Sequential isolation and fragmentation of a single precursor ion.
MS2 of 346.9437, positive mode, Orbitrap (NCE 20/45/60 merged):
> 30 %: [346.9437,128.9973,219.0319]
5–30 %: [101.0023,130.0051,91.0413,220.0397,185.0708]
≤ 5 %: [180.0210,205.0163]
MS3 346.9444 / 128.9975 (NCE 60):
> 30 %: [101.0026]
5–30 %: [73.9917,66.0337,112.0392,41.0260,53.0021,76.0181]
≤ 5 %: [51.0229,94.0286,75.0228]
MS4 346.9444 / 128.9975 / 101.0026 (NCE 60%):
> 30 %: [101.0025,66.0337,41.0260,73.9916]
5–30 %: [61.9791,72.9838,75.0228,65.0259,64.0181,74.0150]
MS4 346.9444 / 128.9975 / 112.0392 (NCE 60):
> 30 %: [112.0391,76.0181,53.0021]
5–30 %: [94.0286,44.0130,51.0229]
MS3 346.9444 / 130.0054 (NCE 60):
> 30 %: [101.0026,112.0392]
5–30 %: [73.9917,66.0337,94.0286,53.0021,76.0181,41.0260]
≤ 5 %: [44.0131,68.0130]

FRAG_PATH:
C11H9ClIN2O+, minus C6H5IN gives C5H4ClNO+, minus CO gives C4H4ClN+
C11H9ClIN2O+, minus C6H4IN gives C5H5ClNO+
By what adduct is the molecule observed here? [M+H]+
From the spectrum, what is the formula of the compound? C11H8ClIN2O
Proposed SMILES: Cc1nc(I)ccc1Oc1ccnc(Cl)c1
